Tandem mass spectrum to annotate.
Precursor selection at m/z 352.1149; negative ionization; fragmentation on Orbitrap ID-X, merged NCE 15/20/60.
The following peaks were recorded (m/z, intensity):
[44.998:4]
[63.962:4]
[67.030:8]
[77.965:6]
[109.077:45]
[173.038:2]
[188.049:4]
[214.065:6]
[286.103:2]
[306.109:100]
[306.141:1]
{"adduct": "[M+HCOO]-", "formula": "C12H19F2N3O2S", "smiles": "CC(C)n1cc(S(=O)(=O)NC2CCC(F)(F)CC2)cn1"}
